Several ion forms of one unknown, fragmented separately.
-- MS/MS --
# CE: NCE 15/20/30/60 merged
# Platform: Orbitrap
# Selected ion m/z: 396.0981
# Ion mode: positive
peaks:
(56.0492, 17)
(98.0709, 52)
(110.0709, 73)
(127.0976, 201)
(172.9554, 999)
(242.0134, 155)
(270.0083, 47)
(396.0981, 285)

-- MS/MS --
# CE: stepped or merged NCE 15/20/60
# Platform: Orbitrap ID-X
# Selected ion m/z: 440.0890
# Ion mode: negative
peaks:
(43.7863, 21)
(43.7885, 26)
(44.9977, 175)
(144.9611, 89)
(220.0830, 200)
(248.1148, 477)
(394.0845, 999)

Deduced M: 395.0908 from 396.0981 as [M+H]+, 395.0908 from 440.0890 as [M+HCOO]-.
{"formula": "C17H19Cl2N5O2", "fragments": "from the [M+H]+ precursor, 242.0134 C11H10Cl2NO+; 172.9554 C7H3Cl2O+; 127.0976 C5H11N4+; 110.0709 C5H8N3+; 98.0709 C4H8N3+", "name": "1-(2,5-dichlorobenzoyl)-N-[(4,5-dimethyl-4H-1,2,4-triazol-3-yl)methyl]pyrrolidine-2-carboxamide", "smiles": "c1(CNC(=O)C2CCCN2C(=O)c2cc(Cl)ccc2Cl)nnc(C)n1C"}
